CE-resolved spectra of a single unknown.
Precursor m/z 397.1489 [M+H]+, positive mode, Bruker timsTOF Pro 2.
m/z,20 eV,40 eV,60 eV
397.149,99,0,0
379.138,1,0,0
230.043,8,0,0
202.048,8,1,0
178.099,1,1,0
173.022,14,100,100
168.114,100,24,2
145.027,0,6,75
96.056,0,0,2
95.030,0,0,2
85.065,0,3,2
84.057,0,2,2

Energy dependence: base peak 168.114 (C8H14N3O+) at low CE -> 173.022 (C8H4F3O+) at high CE.
Q: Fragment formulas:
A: 173.022 C8H4F3O+, 168.114 C8H14N3O+, 145.027 C7H4F3+
Q: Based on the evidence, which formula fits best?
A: C18H19F3N4O3
Q: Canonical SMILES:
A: O=C(CNC(=O)c1ccccc1C(F)(F)F)Nc1cnn(CC2CCCO2)c1
